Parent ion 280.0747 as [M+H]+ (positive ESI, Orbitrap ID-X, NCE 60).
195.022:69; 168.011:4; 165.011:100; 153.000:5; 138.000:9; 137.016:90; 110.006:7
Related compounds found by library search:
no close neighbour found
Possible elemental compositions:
C12H13N3O3S (-1.2 ppm), C7H14ClN7OS (+1.9 ppm), C7H13F4N3O2S (+3.5 ppm), C13H14NO4P (+4.9 ppm); 22 CHNOPSFCl formulas within 5 ppm
What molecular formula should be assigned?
C12H13N3O3S
Candidate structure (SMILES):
c1(NC(=O)NC(C)C)nc2cc3c(cc2s1)OCO3
